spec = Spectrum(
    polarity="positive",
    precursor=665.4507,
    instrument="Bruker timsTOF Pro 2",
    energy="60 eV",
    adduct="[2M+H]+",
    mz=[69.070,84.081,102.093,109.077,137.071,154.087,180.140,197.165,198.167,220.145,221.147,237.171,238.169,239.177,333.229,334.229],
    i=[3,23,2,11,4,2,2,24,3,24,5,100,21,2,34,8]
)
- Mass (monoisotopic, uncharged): 332.2212
- Molecular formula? C18H28N4O2
- Identify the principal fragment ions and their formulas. 333.229 C18H29N4O2+, 237.171 C12H21N4O+, 220.145 C12H18N3O+, 197.165 C11H21N2O+, 84.081 C5H10N+
- What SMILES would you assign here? Cc1n[nH]c(C)c1CC(=O)N1CCCC(NC(=O)C2CCCC2)C1
